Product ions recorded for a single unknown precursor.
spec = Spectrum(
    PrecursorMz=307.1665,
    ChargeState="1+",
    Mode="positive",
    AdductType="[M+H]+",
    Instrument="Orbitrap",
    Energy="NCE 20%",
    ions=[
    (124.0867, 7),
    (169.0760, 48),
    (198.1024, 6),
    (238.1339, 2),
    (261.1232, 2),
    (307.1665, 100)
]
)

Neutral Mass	306.1593
Precursor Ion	C17H19N6+
Fragments	198.1024 C12H12N3+; 169.0760 C11H9N2+; 124.0867 C6H10N3+
Formula	C17H18N6
Rdbe	12
Groups	tertiary amine; benzene ring; pyrimidine
Smiles	c1ncc(-c2ccc(CN3CC(Cn4cncn4)C3)cc2)cn1
